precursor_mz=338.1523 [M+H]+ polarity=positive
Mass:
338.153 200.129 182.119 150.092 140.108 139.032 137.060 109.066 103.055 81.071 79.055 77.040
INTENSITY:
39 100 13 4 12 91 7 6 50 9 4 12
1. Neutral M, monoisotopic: 337.1445
2. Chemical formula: C18H24ClNO3
3. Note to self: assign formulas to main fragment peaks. 200.129 C10H18NO3+; 182.119 C10H16NO2+; 140.108 C8H14NO+; 139.032 C8H8Cl+; 103.055 C8H7+
4. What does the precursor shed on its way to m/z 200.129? C8H7Cl
5. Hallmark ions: 77.040 = phenyl
6. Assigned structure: COC(=O)C1CCC(C(=O)N(C)C(C)c2ccccc2Cl)CC1
7. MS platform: Bruker timsTOF Pro 2
8. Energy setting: stepped 20/40/60 eV
9. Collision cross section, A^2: 180.3
